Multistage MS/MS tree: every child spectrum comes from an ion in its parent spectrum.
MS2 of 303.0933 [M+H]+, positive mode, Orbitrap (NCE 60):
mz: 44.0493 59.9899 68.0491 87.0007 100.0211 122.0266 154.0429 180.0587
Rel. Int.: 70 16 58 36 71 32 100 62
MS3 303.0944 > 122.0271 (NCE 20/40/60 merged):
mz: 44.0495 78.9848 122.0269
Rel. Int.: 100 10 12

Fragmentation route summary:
C11H19N4O2S2+ -(C8H11N3S)-> C3H8NO2S+
- Chemical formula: C11H18N4O2S2
- Which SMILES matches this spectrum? CN(CC1CN(c2nc(C3CC3)ns2)C1)S(C)(=O)=O
